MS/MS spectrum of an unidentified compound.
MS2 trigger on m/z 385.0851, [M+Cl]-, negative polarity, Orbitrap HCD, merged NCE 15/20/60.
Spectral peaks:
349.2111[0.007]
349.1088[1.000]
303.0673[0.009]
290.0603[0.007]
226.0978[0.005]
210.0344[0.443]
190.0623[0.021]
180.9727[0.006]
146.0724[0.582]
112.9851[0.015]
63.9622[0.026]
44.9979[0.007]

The [M+Cl]- assignment implies a neutral mass of 385.0851 - 34.9694 = 350.1157 Da.
Formula: C14H18N6O3S, -1.2 ppm, RDBE 9 (one of 47 candidates at 5 ppm).
Taking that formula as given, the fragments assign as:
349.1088 C14H17N6O3S-, loss of hydrogen chloride (ClH)
210.0344 C8H8N3O2S-, loss of C6H10ClN3O
146.0724 C8H8N3-, loss of C6H10ClN3O3S
Answer: C14H18N6O3S, COCCn1cc(NS(=O)(=O)c2cnc3c(c2)c(C)nn3C)cn1
